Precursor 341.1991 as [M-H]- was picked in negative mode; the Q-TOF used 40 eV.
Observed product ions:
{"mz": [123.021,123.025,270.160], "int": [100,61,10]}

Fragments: 123.021 C5H3N2O2-
Formula: C19H26N4O2
Smiles: C(=O)(c1[nH]nc(C)c1O)N1CCN(Cc2ccc(C(C)C)cc2)CC1
